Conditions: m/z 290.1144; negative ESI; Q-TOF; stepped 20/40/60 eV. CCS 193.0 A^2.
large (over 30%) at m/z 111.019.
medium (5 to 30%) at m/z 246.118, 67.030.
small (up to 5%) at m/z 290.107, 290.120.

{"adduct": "[M-H]-", "neutral_mass": "291.1219", "formula": "C14H17N3O4", "precursor_ion": "C14H16N3O4-", "smiles": "CC(C)c1ccoc1C(=O)NCCn1cnc(C(=O)O)c1", "name": "1-(2-{[3-(propan-2-yl)furan-2-yl]formamido}ethyl)-1H-imidazole-4-carboxylic acid"}
